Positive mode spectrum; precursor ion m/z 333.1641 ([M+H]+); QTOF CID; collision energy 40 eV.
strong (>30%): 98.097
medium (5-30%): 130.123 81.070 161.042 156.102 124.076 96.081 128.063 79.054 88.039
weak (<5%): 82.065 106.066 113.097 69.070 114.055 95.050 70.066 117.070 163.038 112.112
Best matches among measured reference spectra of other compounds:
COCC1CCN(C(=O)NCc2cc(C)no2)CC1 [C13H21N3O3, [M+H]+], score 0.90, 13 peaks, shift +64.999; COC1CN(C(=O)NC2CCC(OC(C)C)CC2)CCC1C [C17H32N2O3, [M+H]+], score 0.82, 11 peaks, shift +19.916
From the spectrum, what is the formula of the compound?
C18H24N2O2S
Top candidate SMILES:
COCC1CCN(C(=O)NCCc2csc3ccccc23)CC1
